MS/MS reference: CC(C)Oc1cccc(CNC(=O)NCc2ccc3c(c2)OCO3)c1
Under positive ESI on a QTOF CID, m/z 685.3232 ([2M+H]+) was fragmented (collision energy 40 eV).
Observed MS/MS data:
**Strong** 135.0444 [C8H7O2+], 343.1656 [C19H23N2O4+]
**Medium** 116.1073, 149.0964 [C10H13O+], 221.1282 [C12H17N2O2+]
**Weak** 98.0966, 178.1231, 301.1201 [C16H17N2O4+]
CCS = 256.4
